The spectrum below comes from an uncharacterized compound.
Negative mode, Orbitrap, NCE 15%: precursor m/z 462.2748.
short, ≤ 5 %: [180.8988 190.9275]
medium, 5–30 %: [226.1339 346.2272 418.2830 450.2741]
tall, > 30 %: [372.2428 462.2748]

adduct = [M-H]-
formula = C28H37N3O3
smiles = CCOCCn1c(C2CCN(CCc3ccc(C(C)(C)C(=O)O)cc3)CC2)nc2ccccc21
name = Bilastine
